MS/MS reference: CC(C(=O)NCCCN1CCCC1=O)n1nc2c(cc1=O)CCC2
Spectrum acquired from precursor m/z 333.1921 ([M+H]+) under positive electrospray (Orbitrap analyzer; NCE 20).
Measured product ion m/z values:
**BIG PEAKS** 191.0814 [C10H11N2O2+]
**MID-SIZE PEAKS** 143.1178 [C7H15N2O+] / 163.0866 [C9H11N2O+]
